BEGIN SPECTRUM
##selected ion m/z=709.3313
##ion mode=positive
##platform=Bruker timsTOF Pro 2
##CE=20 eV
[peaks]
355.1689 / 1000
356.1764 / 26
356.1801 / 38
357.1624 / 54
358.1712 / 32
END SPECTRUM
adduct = [2M+H]+
formula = C17H26N2O4S
